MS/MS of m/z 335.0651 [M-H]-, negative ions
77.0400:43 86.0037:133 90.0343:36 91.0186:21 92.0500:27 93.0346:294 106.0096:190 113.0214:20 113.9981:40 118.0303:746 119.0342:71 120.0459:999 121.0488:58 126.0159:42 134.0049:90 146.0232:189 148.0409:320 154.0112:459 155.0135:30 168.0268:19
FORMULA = C16H11F3N2O3
GROUPS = amide; lactam; benzene ring; aryl fluoride
SMILES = O=C(CN1C(=O)COc2ccccc21)Nc1ccc(F)c(F)c1F
INSTRUMENT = Bruker timsTOF Pro 2
COLLISION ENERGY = 60 eV
CCS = 170.2
